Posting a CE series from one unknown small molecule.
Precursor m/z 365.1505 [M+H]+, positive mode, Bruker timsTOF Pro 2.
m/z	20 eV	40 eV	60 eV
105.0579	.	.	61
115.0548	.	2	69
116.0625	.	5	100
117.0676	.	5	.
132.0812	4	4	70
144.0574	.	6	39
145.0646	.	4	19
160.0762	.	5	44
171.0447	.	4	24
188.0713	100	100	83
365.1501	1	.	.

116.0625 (C9H8+) becomes the base peak at high energy, while 188.0713 (C11H10NO2+) holds that role at low energy.
FRAGMENTS	188.0713 C11H10NO2+; 171.0447 C11H7O2+; 160.0762 C10H10NO+; 145.0646 C10H9O+; 144.0574 C10H8O+; 132.0812 C9H10N+; 116.0625 C9H8+; 115.0548 C9H7+
FORMULA	C21H20N2O4
SMILES	O=C1CCCc2cc(C(=O)N3CCc4ccccc4C3C(=O)O)ccc2N1
